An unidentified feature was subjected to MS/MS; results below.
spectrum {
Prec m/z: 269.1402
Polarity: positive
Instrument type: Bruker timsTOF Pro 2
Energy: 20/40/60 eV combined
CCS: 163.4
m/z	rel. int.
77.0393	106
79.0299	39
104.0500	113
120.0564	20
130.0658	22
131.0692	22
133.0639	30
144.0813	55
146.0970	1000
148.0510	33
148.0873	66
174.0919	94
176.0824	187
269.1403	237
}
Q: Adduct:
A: [M+H]+
Q: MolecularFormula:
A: C15H16N4O
Q: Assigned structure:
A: O=C1C(Nc2cnccn2)CCCN1c1ccccc1
